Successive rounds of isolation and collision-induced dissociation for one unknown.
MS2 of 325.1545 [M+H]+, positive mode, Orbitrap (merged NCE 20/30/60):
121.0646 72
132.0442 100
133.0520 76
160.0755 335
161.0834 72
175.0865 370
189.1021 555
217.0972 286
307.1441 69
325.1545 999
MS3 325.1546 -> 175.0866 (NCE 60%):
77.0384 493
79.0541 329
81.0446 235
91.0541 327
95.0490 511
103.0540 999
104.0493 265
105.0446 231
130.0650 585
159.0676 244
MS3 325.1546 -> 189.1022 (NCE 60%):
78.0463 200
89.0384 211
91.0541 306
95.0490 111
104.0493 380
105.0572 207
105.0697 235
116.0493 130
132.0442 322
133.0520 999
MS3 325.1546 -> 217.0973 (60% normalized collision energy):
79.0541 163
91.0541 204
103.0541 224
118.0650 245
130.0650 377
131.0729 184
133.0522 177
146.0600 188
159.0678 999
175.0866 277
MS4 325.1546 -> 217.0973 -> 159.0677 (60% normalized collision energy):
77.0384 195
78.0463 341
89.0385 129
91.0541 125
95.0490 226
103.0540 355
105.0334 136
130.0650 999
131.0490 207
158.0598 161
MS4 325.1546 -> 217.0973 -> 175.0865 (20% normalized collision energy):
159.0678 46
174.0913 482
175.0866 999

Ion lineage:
C19H21N2O3+ -(C9H10O2)-> C10H11N2O+
C19H21N2O3+ -(C8H8O2)-> C11H13N2O+
C19H21N2O3+ -(C7H8O)-> C12H13N2O2+ -(C2H4NO)-> C10H9NO+
C19H21N2O3+ -(C7H8O)-> C12H13N2O2+ -(C2H2O)-> C10H11N2O+
Question: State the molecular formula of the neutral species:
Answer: C19H20N2O3
Question: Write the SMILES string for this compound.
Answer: c1cc(OCC(=O)NN=C2CCOc3c(C)cccc32)ccc1C
